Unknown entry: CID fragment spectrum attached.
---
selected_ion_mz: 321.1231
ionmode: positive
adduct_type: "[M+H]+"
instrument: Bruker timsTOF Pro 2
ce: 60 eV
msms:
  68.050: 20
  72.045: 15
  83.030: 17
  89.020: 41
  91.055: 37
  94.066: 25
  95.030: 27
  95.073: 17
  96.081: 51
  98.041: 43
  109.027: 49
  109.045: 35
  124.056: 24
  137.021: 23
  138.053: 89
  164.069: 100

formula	C14H16F4N2O2
groups	amide, tertiary amine, benzene ring, pyrrolidine, trifluoromethyl, aryl fluoride
smiles	NC(=O)C1CN(CCOc2ccccc2F)CC1C(F)(F)F
